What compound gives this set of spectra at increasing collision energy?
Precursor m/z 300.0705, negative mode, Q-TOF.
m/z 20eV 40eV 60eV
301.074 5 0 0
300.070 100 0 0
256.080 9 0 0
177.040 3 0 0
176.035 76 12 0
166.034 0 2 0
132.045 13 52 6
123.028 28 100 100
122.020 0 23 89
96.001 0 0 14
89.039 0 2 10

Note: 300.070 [C16H14NO3S-] is the top peak at low CE, replaced by 123.028 [C7H7S-] once the energy is high.
1. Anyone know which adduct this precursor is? [M-H]-
2. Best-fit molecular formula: C16H15NO3S
3. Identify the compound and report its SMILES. Cc1ccc(C(=O)O)cc1NC(=O)c1sccc1C1CC1
